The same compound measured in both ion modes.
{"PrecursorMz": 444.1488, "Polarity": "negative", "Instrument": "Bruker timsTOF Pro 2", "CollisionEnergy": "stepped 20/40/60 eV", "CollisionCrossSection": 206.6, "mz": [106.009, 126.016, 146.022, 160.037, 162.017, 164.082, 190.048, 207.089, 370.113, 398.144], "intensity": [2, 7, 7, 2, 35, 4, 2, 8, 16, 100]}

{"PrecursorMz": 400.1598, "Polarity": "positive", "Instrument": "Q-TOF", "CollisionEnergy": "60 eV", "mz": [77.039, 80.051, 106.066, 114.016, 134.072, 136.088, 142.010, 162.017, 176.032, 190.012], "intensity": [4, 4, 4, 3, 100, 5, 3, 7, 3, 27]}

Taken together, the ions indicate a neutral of 399.1506 from 444.1488 as [M+HCOO]-; 399.1525 from 400.1598 as [M+H]+.
1. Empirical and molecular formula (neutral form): C17H20F3N5O3
2. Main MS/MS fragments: from the [M+H]+ precursor, 190.012 C7H3F3NO2+, 176.032 C7H5F3NO+, 162.017 C6H3F3NO+, 142.010 C6H2F2NO+, 106.066 C7H8N+
3. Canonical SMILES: CCOc1nc(C(F)(F)F)ccc1C(=O)NC1CCc2nc(COC)nn2C1
